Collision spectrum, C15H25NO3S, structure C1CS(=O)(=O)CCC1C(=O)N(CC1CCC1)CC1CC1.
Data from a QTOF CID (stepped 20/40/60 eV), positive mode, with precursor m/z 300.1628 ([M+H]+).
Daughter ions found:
# over 30%
133.033 [C5H9O2S+], 161.028 [C6H9O3S+], 300.163 [C15H26NO3S+]
# 5 to 30%
67.055 [C5H7+], 69.070 [C5H9+], 140.144 [C9H18N+], 178.054 [C6H12NO3S+], 232.101 [C10H18NO3S+], 246.116 [C11H20NO3S+]
# up to 5%
65.039 [C5H5+], 72.081 [C4H10N+], 86.097 [C5H12N+], 135.028, 160.043 [C6H10NO2S+], 163.024, 248.115
CCS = 170.5
